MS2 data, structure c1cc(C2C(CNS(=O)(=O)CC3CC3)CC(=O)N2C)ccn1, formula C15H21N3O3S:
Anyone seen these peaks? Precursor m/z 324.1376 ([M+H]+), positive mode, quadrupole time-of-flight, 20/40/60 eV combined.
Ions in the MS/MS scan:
m/z;norm. int.
324.138;100
175.087;55
147.092;21
80.050;19
206.129;15
189.103;9
215.082;9
144.045;9
130.066;9
118.066;5
177.101;4
132.069;4
98.061;4
260.176;4
161.107;3
133.076;3
